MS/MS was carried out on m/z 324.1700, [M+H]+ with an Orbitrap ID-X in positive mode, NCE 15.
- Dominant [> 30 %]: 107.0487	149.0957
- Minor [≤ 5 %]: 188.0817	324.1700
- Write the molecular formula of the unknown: C19H21N3O2
- The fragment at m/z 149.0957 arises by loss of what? C9H9N3O
- Translate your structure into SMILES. Cc1ccn2cc(C(=O)NCc3ccc(OC(C)C)cc3)nc2c1
- Identify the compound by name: 7-METHYL-N-{[4-(PROPAN-2-YLOXY)PHENYL]METHYL}IMIDAZO[1,2-A]PYRIDINE-2-CARBOXAMIDE
